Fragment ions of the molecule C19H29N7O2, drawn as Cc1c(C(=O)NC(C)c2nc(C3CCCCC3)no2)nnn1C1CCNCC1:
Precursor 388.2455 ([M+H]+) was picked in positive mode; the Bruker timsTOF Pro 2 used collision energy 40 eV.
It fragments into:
[82.066,23] [C5H8N+]  [84.082,100] [C5H10N+]  [108.081,13]  [125.108,15] [C7H13N2+]  [136.076,22] [C8H10NO+]  [137.108,11] [C8H13N2+]  [153.127,16]  [165.103,13] [C9H13N2O+]
CCS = 216.3
